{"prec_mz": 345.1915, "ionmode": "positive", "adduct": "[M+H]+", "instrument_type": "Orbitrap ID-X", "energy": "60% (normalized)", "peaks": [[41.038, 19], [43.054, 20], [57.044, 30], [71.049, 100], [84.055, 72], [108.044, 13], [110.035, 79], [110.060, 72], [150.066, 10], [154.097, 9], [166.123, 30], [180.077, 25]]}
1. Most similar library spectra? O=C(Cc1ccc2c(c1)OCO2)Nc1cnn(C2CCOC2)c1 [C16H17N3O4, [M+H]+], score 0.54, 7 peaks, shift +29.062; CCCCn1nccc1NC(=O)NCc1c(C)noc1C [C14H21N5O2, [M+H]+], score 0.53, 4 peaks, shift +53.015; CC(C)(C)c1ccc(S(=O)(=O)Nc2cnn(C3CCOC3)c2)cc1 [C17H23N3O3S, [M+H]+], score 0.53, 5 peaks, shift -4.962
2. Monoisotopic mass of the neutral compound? 344.1848
3. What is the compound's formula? C18H24N4O3
4. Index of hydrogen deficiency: 9
5. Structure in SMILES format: CCCCOc1ccc(NC(=O)Nc2cnn(C3CCOC3)c2)cc1
